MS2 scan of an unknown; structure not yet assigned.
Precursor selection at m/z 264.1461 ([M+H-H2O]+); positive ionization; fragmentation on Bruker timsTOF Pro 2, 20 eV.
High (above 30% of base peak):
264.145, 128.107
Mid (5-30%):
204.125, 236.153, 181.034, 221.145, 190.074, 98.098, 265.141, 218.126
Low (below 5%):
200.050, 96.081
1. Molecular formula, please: C12H19N5O3
2. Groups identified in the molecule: amide; lactam; methoxy
3. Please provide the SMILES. COC1CCCCN(CC(=O)Nc2ncn(C)n2)C1=O
